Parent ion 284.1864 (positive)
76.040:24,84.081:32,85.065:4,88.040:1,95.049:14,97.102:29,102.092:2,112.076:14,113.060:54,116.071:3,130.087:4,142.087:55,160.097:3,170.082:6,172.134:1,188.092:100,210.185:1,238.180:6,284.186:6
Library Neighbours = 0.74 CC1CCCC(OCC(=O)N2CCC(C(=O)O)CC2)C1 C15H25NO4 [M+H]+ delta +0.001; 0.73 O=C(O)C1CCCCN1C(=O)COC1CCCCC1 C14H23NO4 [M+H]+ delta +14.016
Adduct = [M+H]+
Neutral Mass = 283.1784
Candidate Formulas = C8H25N7O2S (+0.3 ppm), C16H21N5 (-2.0 ppm), C15H25NO4 (+2.7 ppm), C16H26FNS (+7.5 ppm); 11 CHNOPSFCl formulas within 10 ppm
Formula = C15H25NO4
Fragments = 188.092 C8H14NO4+, 142.087 C7H12NO2+, 113.060 C6H9O2+, 112.076 C6H10NO+, 97.102 C7H13+, 95.049 C6H7O+, 84.081 C5H10N+, 76.040 C2H6NO2+
Smiles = CC1CCC(OCC(=O)NC(C)(C(=O)O)C2CC2)CC1
Name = 2-cyclopropyl-2-{2-[(4-methylcyclohexyl)oxy]acetamido}propanoic acid
Instrument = Bruker timsTOF Pro 2
Collision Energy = stepped 20/40/60 eV
Ccs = 168.8
